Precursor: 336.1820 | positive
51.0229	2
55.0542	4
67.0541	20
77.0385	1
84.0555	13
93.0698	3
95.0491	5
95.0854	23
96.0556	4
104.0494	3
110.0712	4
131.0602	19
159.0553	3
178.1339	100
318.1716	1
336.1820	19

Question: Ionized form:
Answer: [M+H]+
Question: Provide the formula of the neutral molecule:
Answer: C19H21N5O
Question: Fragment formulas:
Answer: 178.1339 C10H16N3+, 131.0602 C8H7N2+, 110.0712 C5H8N3+, 96.0556 C4H6N3+, 95.0854 C7H11+, 84.0555 C3H6N3+, 67.0541 C5H7+, 55.0542 C4H7+
Question: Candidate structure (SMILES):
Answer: O=C(Cc1[nH]nc2ccccc12)Nc1cc(C2CC3CCC2C3)[nH]n1
Question: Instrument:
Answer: Orbitrap ID-X, MSn scans merged into one pseudo-MS2
Question: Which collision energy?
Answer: merged NCE 20/30/40/60
